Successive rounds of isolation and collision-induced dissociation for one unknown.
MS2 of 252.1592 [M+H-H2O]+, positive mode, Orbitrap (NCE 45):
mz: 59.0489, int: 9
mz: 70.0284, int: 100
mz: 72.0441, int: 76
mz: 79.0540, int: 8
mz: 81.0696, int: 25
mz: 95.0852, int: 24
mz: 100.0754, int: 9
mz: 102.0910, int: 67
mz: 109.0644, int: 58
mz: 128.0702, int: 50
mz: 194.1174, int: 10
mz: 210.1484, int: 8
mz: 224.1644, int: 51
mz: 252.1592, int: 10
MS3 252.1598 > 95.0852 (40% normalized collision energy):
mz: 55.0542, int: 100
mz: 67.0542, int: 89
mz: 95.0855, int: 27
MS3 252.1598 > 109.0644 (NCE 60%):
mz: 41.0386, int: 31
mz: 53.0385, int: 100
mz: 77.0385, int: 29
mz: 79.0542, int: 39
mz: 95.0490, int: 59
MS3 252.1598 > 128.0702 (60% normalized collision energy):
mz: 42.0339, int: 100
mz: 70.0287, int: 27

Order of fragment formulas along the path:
C14H22NO3+ -(C7H11NO3)-> C7H11+
C14H22NO3+ -(C7H13NO2)-> C7H9O+
C14H22NO3+ -(C8H12O)-> C6H10NO2+
Provide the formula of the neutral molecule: C14H23NO4
Report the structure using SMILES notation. C1CCC(CC(=O)O)(CC(=O)N2CCOCC2C)C1
